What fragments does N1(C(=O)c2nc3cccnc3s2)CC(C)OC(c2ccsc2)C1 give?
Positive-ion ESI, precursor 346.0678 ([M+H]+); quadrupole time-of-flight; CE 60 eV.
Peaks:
| Mass | Relative intensity | Annotation |
| ---: | ---: | ---: |
| 65.039 | 147 | C5H5+ |
| 84.045 | 230 | C4H6NO+ |
| 85.011 | 753 | C4H5S+ |
| 97.011 | 310 | C5H5S+ |
| 99.027 | 999 | C5H7S+ |
| 109.011 | 210 | C6H5S+ |
| 110.990 | 287 | C5H3OS+ |
| 127.022 | 161 | C6H7OS+ |
CCS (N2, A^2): 182.7
